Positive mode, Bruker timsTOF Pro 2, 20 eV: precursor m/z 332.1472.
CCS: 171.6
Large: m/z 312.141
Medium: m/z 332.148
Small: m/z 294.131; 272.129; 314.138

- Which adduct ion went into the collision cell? [M+H]+
- Monoisotopic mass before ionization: 331.1395
- Candidate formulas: C16H20F3NO3 (+1.2 ppm), C13H22ClN5O3 (-3.6 ppm), C11H27ClN3O4P (-8.6 ppm); 48 CHNOPSFCl formulas within 10 ppm
- what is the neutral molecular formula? C16H20F3NO3
- For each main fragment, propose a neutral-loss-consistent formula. 312.141 C16H20F2NO3+
- Present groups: amide, alcohol, benzene ring, piperidine, trifluoromethyl
- Can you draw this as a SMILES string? CC1(C)CN(C(=O)COc2ccccc2C(F)(F)F)CCC1O
